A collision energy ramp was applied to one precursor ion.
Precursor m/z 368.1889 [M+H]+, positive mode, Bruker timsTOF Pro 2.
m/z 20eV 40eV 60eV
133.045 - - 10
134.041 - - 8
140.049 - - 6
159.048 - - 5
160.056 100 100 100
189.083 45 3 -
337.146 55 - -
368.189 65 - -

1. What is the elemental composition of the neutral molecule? C20H22FN5O
2. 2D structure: CN1C(=O)CC(CNCc2ccc(F)c3cccnc23)C1c1cnn(C)c1
